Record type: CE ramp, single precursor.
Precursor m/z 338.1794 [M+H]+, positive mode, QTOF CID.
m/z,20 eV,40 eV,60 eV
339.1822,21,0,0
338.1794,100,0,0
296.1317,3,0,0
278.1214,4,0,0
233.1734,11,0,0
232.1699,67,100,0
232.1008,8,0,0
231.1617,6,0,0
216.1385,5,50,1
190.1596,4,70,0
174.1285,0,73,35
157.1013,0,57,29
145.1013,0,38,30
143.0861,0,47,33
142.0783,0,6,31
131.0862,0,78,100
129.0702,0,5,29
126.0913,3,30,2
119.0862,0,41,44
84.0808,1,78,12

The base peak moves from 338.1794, C18H28NO3S+, at the lowest energy to 131.0862, C10H11+, at the highest.
{"formula": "C18H27NO3S", "smiles": "Cc1ccc(C)c(C2CCN(C(=O)CS(=O)(=O)C(C)C)CC2)c1", "name": "1-[4-(2,5-dimethylphenyl)piperidin-1-yl]-2-(propane-2-sulfonyl)ethan-1-one"}
